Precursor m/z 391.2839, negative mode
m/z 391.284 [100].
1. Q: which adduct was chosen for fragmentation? [M-H]-
2. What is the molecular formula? C24H40O4
3. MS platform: Orbitrap ID-X
4. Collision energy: NCE 20%
